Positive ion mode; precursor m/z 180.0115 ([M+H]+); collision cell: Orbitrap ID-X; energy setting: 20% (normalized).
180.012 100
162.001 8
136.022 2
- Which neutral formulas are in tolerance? C8H5NO2S (+0.7 ppm)
- Formula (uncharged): C8H5NO2S
- Main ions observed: 162.001 C8H4NOS+
- Structure, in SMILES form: s1ncc2cccc(C(=O)O)c12
